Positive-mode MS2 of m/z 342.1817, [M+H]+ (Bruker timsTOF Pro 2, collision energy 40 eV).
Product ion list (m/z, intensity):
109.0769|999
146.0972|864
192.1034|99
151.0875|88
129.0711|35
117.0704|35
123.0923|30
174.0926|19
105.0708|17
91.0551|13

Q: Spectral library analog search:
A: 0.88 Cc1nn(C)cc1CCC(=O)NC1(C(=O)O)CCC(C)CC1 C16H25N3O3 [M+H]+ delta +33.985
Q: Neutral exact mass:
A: 341.1739
Q: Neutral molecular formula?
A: C19H23N3O3
Q: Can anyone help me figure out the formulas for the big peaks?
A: 192.1034 C11H14NO2+, 151.0875 C8H11N2O+, 146.0972 C10H12N+, 129.0711 C10H9+, 109.0769 C6H9N2+
Q: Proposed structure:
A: Cc1nn(C)cc1CCC(=O)N1CCC(C(=O)O)(c2ccccc2)C1
Q: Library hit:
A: 1-[3-(1,3-dimethyl-1H-pyrazol-4-yl)propanoyl]-3-phenylpyrrolidine-3-carboxylic acid
